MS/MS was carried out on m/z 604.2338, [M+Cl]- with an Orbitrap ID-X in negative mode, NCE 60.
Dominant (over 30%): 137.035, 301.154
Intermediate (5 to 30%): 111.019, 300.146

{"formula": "C32H35N5O5", "precursor_ion": "C32H35ClN5O5-", "fragments": "137.035 C6H5N2O2-", "smiles": "COc1ccc(C2(CNC(=O)C(Cc3c[nH]c4ccccc34)NC(=O)Nc3ccc([N+](=O)[O-])cc3)CCCCC2)cc1", "name": "ML-18"}
